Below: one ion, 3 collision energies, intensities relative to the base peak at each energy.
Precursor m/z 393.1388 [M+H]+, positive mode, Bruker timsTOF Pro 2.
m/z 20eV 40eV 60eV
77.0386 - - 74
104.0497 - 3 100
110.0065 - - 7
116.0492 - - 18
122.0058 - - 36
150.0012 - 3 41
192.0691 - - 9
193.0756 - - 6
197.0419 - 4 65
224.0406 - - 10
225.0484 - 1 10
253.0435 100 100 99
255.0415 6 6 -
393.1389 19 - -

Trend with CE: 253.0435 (C14H9N2OS+) dominant early, 104.0497 (C7H6N+) dominant late.
1. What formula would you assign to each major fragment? 253.0435 C14H9N2OS+, 225.0484 C13H9N2S+, 116.0492 C8H6N+, 104.0497 C7H6N+, 77.0386 C6H5+
2. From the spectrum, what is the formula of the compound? C21H20N4O2S
3. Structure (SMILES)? c1ccccc1-n1cc(C(=O)N2CCCC3C(=O)NCC32)c(-c2cccs2)n1
